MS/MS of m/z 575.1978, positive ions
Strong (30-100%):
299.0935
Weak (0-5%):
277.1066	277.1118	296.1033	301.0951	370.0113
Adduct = [2M+Na]+
Neutral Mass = 276.1045
Formula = C13H16N4OS
Fragments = 299.0935 C13H16N4NaOS+
Instrument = Bruker timsTOF Pro 2
Collision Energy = 20 eV
Ccs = 225.7
